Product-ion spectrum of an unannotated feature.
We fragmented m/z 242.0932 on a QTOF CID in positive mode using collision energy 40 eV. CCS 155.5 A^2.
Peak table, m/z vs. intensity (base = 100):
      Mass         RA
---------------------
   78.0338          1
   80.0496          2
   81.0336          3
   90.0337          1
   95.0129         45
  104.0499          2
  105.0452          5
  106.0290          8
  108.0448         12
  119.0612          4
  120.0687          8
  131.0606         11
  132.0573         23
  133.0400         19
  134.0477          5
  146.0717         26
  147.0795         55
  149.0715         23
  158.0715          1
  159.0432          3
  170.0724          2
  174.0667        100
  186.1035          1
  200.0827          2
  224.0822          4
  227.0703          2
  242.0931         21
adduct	[M+H]+
formula	C13H11N3O2
rdbe	10
smiles	Cn1cnc2cc(NC(=O)c3ccco3)ccc21
